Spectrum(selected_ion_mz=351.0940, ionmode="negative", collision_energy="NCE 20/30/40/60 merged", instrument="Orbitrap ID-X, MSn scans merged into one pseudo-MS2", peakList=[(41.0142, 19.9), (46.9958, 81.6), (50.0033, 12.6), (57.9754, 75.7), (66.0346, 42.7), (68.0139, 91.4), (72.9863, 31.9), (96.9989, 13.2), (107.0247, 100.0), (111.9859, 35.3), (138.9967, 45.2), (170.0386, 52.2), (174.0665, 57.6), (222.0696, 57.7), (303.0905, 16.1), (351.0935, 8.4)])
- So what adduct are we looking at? [M-H]-
- Exact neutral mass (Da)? 352.1028
- What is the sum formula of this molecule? C15H20N4O2S2
- What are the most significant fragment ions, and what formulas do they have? 303.0905 C14H15N4O2S-, 222.0696 C10H12N3OS-, 170.0386 C6H8N3OS-, 138.9967 C5H3N2OS-, 111.9859 C4H2NOS-, 96.9989 C4H3NS-, 66.0346 C4H4N-, 46.9958 CH3S-
- Annotation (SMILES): O=C(Nc1nnc(C2CCCO2)s1)C(CCSC)n1cccc1
